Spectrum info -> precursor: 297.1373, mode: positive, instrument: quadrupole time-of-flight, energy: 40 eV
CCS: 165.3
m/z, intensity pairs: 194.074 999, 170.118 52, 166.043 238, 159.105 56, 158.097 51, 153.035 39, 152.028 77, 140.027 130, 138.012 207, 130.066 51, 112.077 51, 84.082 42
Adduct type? [M+H]+
Formula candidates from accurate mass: C11H22FN2O4P (-0.3 ppm), C12H22ClFN2O3 (-0.9 ppm), C15H21ClN2O2 (+2.9 ppm), C13H17FN4O3 (+5.3 ppm), C10H19ClF2N6 (-9.3 ppm); 29 CHNOPSFCl formulas within 10 ppm
Best-fit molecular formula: C15H21ClN2O2
Precursor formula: C15H22ClN2O2+
Which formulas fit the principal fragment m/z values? 194.074 C11H13ClN+, 166.043 C9H9ClN+, 152.028 C8H7ClN+, 140.027 C7H7ClN+, 138.012 C7H5ClN+
Anyone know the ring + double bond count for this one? 6
Substructures: amide, methoxy, aniline nitrogen, benzene ring, piperidine, aryl chloride
Connectivity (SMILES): COC(C)C(=O)NC1CCCN(c2ccccc2Cl)C1
